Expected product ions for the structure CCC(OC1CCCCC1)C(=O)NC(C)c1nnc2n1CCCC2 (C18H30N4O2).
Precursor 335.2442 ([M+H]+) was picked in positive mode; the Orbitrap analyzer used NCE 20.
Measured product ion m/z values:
- >30%: 335.244
- 5-30%: 123.091; 167.129; 253.166; 151.050; 185.165; 222.160
- <5%: 150.102
